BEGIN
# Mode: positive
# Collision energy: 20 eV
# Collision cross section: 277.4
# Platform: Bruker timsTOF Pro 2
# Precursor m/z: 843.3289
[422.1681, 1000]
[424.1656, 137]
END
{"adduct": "[2M+H]+", "formula": "C19H27N5O2S2", "precursor_ion": "C38H55N10O4S4+", "fragments": "422.1681 C19H28N5O2S2+", "rdbe": "9"}
